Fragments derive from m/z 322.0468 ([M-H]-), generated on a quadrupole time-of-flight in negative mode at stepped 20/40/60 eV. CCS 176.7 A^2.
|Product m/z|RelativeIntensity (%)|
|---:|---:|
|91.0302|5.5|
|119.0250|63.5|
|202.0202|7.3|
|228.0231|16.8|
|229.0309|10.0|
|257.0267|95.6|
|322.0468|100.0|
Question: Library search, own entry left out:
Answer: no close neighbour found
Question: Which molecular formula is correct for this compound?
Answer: C14H11F2N3O2S
Question: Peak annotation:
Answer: 257.0267 C12H7N3O2S-, 228.0231 C11H6N3OS-
Question: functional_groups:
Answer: pyridine; thiophene; pyrimidine
Question: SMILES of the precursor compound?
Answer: Cc1csc2nc(-c3ccc(OCC(F)F)cn3)[nH]c(=O)c12
